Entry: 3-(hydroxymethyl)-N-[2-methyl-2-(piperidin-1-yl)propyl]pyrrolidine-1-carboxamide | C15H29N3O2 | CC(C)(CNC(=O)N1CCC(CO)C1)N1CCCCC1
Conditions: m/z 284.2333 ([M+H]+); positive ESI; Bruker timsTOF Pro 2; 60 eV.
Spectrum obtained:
strong (>30%): 67.0542 [C5H7+] 82.0285 [C4H4NO+] 82.0650 [C5H8N+] 84.0808 [C5H10N+] 85.0646 [C5H9O+] 86.0966 [C5H12N+] 102.0916 [C5H12NO+] 128.0709 [C6H10NO2+]
medium (5-30%): 65.0387 [C5H5+] 67.0417 [C4H5N+] 70.0648 [C4H8N+] 80.0488 [C5H6N+] 83.0493 [C5H7O+] 92.0495 [C6H6N+] 98.0602 [C5H8NO+] 110.0599 [C6H8NO+]
